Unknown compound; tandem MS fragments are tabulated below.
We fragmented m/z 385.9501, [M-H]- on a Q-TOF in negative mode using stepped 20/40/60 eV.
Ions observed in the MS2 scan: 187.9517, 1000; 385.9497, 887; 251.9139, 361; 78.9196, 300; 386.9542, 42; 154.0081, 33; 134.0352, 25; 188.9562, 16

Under [M-H]-, neutral M equals 385.9501 + 1.0073 = 386.9574 Da.
Elemental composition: C14H11BrFNO4S, -0.6 ppm, RDBE 9.
Peak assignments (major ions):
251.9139 C6H4BrFNO2S-, loss of C8H6O2
187.9517 C6H4BrFN-, loss of C8H6O4S
78.9196 Br-, loss of C14H10FNO4S; bromide
Likely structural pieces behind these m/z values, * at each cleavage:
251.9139 *S(=O)(=O)Nc1ccc(F)cc1Br
187.9517 *Nc1ccc(F)cc1Br
Match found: C14H11BrFNO4S / Cc1ccc(C(=O)O)cc1S(=O)(=O)Nc1ccc(F)cc1Br
